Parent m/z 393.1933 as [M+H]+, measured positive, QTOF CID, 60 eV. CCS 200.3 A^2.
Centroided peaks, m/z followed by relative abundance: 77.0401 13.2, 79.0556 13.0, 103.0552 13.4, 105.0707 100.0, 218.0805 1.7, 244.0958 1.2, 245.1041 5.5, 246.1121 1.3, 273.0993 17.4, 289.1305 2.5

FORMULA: C22H24N4O3
SMILES: CCCc1nc2c3cc(OC)c(OC)cc3n(Cc3ccc(C)cc3)c(=O)n2n1
